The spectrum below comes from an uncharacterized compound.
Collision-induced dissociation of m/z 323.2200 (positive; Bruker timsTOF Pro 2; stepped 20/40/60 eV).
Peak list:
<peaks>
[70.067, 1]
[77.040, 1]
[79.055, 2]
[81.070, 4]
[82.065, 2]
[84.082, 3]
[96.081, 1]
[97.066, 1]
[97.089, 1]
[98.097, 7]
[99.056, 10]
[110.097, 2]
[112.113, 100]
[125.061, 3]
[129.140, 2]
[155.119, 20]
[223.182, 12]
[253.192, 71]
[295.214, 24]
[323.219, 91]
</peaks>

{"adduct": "[M+H]+", "formula": "C15H26N6O2", "smiles": "CC1CCC(CNC(=O)CC2(n3cnnn3)CCOCC2)N1C"}
